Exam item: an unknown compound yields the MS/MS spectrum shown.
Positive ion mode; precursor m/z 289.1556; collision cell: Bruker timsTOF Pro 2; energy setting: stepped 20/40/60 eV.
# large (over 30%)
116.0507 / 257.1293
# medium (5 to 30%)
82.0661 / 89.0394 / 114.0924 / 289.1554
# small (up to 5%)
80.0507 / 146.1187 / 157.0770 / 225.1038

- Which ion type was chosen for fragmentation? [M+H]+
- Which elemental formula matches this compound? C16H20N2O3
- Resolved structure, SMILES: COCC1CC(OC)CN1C(=O)Cc1ccc(C#N)cc1
- What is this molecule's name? 4-{2-[(2S,4S)-4-methoxy-2-(methoxymethyl)pyrrolidin-1-yl]-2-oxoethyl}benzonitrile
